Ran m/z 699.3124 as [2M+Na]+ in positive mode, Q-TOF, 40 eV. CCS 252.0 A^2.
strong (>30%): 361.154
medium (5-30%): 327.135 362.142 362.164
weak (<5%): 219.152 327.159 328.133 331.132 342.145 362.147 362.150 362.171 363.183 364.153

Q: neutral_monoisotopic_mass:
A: 338.1630
Q: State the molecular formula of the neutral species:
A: C20H22N2O3
Q: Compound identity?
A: 4-[2-(morpholin-4-yl)benzoyl]-2,3,4,5-tetrahydro-1,4-benzoxazepine
Q: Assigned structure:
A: C1c2ccccc2OCCN1C(=O)c1ccccc1N1CCOCC1
